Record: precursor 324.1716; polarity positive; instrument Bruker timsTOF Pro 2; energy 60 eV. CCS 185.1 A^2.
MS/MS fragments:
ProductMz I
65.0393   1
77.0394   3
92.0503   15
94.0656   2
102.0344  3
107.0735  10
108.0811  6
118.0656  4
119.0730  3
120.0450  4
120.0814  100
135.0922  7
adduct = [M+H]+
neutral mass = 323.1634
formula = C19H21N3O2
precursor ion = C19H22N3O2+
fragments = 135.0922 C8H11N2+, 120.0814 C8H10N+, 120.0450 C7H6NO+, 118.0656 C8H8N+, 108.0811 C7H10N+, 107.0735 C7H9N+, 102.0344 C7H4N+, 92.0503 C6H6N+
rdbe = 11
groups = amide, nitrile, benzene ring, pyridine
smiles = Cc1cccc(CCNC(=O)C(C)(C)Oc2ccc(C#N)cc2)n1
